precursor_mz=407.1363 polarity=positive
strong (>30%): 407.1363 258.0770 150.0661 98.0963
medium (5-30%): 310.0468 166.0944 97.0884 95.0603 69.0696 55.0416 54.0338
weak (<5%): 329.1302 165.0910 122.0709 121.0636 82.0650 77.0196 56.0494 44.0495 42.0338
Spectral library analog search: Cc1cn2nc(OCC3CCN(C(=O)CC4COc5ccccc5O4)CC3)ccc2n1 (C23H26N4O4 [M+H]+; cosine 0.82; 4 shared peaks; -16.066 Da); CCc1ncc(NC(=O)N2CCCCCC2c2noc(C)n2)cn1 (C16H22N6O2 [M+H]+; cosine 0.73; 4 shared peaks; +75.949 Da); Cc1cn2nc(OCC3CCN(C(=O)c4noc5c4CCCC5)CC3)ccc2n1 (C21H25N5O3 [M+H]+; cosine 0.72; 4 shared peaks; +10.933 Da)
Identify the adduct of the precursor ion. [M+H]+
Anyone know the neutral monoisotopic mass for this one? 406.1286
Anyone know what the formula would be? C16H21F3N4O3S
Note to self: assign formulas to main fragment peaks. 258.0770 C9H15F3NO2S+; 150.0661 C7H8N3O+; 98.0963 C6H12N+; 97.0884 C6H11N+; 69.0696 C5H9+
From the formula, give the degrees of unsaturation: 7
2D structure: c1c(C)nc2ccc(OCC3CCN(S(=O)(=O)CCC(F)(F)F)CC3)nn12
Instrument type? Orbitrap ID-X, MSn scans merged into one pseudo-MS2
Collision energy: NCE 20/30/40/60 merged
